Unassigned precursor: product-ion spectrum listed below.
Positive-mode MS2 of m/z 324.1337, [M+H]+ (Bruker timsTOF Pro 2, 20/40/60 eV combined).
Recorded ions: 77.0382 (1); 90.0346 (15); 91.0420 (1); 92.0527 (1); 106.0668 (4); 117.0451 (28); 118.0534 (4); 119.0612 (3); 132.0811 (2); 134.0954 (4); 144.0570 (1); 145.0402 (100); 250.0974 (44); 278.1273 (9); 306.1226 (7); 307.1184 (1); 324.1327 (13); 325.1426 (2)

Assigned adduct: [M+H]+. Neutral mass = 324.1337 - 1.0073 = 323.1264 Da.
Of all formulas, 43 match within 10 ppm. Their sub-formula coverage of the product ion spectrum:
C12H18N7O2P +1.4 ppm, 98%
C18H17N3O3 -1.8 ppm, 98%
C11H14FN9O2 +3.0 ppm, 98%
C11H17N9OS -3.9 ppm, 94%
C14H13N9O +6.6 ppm, 94%
Equal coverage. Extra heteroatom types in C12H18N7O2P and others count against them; C18H17N3O3 stands (-1.8 ppm, RDBE 12).
Observed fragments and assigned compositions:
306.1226 C18H16N3O2+, loss of water (H2O)
278.1273 C17H16N3O+, loss of formic acid (or H2O + CO) (CH2O2)
250.0974 C15H12N3O+, loss of C3H6O2
145.0402 C8H5N2O+, loss of C10H13NO2
134.0954 C9H12N+, loss of C9H6N2O3
118.0534 C7H6N2+, loss of C11H12NO3
117.0451 C7H5N2+, loss of C11H13NO3
106.0668 C7H8N+, loss of C11H10N2O3
90.0346 C6H4N+, loss of C12H14N2O3
Assign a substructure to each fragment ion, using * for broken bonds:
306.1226 *C(=O)C(C)Cc1ccc(NC(=O)c2ccc3[nH]ncc3c2)cc1
278.1273 *C(C)Cc1ccc(NC(=O)c2ccc3[nH]ncc3c2)cc1
250.0974 *Cc1ccc(NC(=O)c2ccc3[nH]ncc3c2)cc1
145.0402 *C(=O)c1ccc2[nH]ncc2c1
Correct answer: CC(Cc1ccc(NC(=O)c2ccc3[nH]ncc3c2)cc1)C(=O)O with formula C18H17N3O3
